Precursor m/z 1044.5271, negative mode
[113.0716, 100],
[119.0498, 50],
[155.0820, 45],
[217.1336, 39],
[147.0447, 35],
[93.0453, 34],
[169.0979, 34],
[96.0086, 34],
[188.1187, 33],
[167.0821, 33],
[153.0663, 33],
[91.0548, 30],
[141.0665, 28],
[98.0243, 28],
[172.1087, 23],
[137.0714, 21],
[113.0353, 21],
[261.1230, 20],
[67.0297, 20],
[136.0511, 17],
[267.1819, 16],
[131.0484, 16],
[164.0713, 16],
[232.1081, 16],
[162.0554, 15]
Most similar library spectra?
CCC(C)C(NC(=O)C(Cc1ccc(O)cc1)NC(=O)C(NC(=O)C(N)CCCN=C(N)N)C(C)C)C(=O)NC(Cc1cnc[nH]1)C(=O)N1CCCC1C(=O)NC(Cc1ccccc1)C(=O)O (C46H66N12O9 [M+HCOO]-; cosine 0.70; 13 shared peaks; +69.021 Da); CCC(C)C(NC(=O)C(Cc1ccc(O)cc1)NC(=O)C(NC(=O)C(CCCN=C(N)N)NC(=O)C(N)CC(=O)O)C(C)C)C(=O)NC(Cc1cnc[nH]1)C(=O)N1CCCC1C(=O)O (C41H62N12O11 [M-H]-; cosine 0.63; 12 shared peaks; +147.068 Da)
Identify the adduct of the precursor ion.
[M-H]-
Exact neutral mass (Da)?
1045.5345
Determine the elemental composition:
C50H71N13O12
Major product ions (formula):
217.1336 C13H17N2O-, 147.0447 C9H7O2-, 119.0498 C8H7O-, 96.0086 C4H2NO2-, 91.0548 C7H7-
Annotation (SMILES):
CCC(C)C(NC(=O)C(Cc1ccc(O)cc1)NC(=O)C(NC(=O)C(CCCN=C(N)N)NC(=O)C(N)CC(=O)O)C(C)C)C(=O)NC(Cc1cnc[nH]1)C(=O)N1CCCC1C(=O)NC(Cc1ccccc1)C(=O)O
Title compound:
Angiotensin ii
Which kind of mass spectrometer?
Orbitrap ID-X
Which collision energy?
NCE 60%
